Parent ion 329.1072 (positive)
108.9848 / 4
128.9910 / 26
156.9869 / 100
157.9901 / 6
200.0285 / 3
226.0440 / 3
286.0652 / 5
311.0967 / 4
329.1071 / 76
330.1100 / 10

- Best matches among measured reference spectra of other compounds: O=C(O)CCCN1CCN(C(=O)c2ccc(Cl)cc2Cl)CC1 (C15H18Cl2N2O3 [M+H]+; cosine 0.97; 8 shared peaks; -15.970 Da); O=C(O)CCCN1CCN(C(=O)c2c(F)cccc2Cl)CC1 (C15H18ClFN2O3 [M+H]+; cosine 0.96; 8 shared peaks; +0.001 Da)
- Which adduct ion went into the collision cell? [M+H]+
- What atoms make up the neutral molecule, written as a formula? C15H18ClFN2O3
- Substructure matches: carboxylic acid; amide; tertiary amine; benzene ring; piperazine; aryl fluoride; aryl chloride
- Please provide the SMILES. O=C(O)CCCN1CCN(C(=O)c2ccc(F)cc2Cl)CC1
- Instrument: Bruker timsTOF Pro 2
- Which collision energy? 20/40/60 eV combined
- CCS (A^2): 175.1
